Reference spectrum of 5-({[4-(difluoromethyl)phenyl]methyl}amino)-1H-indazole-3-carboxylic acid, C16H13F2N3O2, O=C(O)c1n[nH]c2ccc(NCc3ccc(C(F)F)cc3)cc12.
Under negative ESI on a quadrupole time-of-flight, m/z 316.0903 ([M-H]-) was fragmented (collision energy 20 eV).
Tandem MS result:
s over 30% | 131.049, 132.057, 272.101
m 5 to 30% | 232.088, 252.095, 316.091
